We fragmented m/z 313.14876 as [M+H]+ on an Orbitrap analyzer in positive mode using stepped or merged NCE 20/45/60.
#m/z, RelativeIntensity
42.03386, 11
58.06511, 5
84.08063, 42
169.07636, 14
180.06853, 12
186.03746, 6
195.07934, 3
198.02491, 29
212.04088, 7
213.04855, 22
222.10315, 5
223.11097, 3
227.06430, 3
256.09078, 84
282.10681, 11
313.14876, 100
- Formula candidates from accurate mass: C14H21FN4OS (-1.7 ppm), C12H24O9 (-1.8 ppm), C17H20N4S (+2.0 ppm), C15H27Cl2FO (-2.6 ppm), C15H22FN2O2P (+3.8 ppm); 16 CHNOPSFCl formulas within 5 ppm
- Molecular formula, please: C17H20N4S
- Peak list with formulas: 256.09078 C14H14N3S+, 213.04855 C12H9N2S+, 198.02491 C11H6N2S+, 169.07636 C11H9N2+, 84.08063 C5H10N+
- Connectivity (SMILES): Cc1cc2c(s1)Nc1ccccc1N=C2N1CCN(C)CC1
- Identity: olanzapine
